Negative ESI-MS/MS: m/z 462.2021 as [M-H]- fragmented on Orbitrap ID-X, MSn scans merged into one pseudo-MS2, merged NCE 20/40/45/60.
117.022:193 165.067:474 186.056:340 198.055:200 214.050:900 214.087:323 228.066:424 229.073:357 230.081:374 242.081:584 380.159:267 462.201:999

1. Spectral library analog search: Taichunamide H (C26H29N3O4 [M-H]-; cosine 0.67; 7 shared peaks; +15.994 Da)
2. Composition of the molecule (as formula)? C26H29N3O5
3. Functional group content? lactam, alcohol, benzene ring, piperazine, pyrrolidine
4. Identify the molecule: (-)-Notoamide U
5. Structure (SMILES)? CC1(C)C=Cc2c(ccc3c2[N+]([O-])=C2C3(O)CC34NC(=O)C5(CCCN5C3=O)CC4C2(C)C)O1
6. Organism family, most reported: Trichocomaceae
